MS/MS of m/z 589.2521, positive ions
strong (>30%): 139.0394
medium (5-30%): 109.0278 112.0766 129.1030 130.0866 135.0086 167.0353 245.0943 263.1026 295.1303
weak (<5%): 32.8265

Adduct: [2M+H]+
Neutral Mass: 294.1216
Formula: C14H18N2O5
Smiles: COC(=O)Cc1occc1C(=O)NC1CCC(=O)N(C)C1
Instrument: Bruker timsTOF Pro 2
Collision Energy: 60 eV
Ccs: 237.0
